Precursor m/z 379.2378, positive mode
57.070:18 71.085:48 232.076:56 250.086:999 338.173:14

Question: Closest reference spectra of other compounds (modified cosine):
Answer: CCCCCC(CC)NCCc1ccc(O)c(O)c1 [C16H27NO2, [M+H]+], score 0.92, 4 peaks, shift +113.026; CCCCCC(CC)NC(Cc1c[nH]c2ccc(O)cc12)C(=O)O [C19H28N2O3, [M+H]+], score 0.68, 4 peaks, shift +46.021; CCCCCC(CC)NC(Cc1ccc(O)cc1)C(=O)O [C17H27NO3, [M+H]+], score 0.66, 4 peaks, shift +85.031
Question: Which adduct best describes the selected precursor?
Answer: [M+NH4]+
Question: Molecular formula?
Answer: C24H27NO2
Question: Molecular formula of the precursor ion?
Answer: C24H31N2O2+
Question: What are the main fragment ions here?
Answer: 250.086 C16H12NO2+; 232.076 C16H10NO+; 71.085 C5H11+
Question: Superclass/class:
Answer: Diphenylmethanes
Question: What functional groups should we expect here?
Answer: ester, nitrile, benzene ring
Question: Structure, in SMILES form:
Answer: CCCCC(CC)COC(=O)C(C#N)=C(c1ccccc1)c1ccccc1
Question: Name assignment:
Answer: Octocrylene
Question: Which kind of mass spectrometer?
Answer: Orbitrap ID-X
Question: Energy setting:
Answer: NCE 15%
